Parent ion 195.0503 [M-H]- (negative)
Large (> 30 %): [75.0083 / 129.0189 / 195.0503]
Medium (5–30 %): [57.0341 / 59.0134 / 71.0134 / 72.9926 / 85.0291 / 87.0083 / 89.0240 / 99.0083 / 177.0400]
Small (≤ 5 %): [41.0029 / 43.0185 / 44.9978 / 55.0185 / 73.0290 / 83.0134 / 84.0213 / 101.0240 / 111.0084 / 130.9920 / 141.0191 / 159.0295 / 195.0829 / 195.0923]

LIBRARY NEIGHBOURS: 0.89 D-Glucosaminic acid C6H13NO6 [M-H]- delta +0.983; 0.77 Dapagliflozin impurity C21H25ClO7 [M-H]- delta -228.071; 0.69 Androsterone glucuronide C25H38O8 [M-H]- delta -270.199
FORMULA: C6H12O7
FRAGMENTS: 129.0189 C5H5O4-; 99.0083 C4H3O3-; 87.0083 C3H3O3-; 85.0291 C4H5O2-; 75.0083 C2H3O3-; 71.0134 C3H3O2-; 59.0134 C2H3O2-; 57.0341 C3H5O-
CLASS: Carbohydrates and carbohydrate conjugates
SMILES: OC(C(O)C(=O)O)C(O)C(O)CO
NAME: gluconic acid
INSTRUMENT: Orbitrap ID-X
COLLISION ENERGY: stepped or merged NCE 20/30/60
